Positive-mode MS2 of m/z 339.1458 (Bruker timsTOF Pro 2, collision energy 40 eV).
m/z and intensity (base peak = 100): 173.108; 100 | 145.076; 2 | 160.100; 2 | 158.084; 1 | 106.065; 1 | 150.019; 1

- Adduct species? [M+H]+
- Parent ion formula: C18H19N4O3+
- Assigned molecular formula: C18H18N4O3
- Deduced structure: c1c(C)ccc2c1nc(CCNC(=O)c1ccc([N+](=O)[O-])cc1)n2C
